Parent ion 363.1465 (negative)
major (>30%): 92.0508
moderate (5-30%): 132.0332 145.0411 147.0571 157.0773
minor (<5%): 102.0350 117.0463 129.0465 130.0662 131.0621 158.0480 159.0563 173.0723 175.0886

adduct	[M-H]-
candidate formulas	C20H20N4O3 (+0.6 ppm), C14H25ClF4N2O2 (-0.8 ppm), C12H21F5N4O3 (+1.1 ppm), C15H29ClF3O2P (-2.2 ppm), C18H25N2O4P (-3.9 ppm); 81 CHNOPSFCl formulas within 10 ppm
formula	C20H20N4O3
fragments	173.0723 C10H9N2O-, 157.0773 C10H9N2-, 147.0571 C8H7N2O-, 145.0411 C8H5N2O-, 132.0332 C7H4N2O-, 131.0621 C8H7N2-, 92.0508 C6H6N-
smiles	Cn1c(=O)n(CC(=O)Nc2ccccc2C(=O)NC2CC2)c2ccccc21
instrument	Bruker timsTOF Pro 2
collision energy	60 eV
ccs	187.5
